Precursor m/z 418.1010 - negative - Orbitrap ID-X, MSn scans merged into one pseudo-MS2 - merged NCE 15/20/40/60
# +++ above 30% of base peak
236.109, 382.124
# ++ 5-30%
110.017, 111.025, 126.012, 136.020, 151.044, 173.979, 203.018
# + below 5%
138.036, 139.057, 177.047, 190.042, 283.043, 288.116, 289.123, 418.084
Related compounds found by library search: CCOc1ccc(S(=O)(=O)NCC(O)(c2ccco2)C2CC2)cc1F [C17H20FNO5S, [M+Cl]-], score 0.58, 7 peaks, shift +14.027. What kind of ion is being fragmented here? [M+Cl]-. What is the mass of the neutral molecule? 383.1315. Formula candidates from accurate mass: C17H22FN3O4S (+0.2 ppm), C15H16F3N7O2 (-0.4 ppm), C15H24F2NO6P (+1.7 ppm); 59 CHNOPSFCl formulas within 5 ppm. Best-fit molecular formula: C17H22FN3O4S. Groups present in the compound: sulfonamide, benzene ring, pyrazole, aryl fluoride. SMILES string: CCOc1ccc(S(=O)(=O)Nc2cnn(CC3CCOCC3)c2)cc1F.
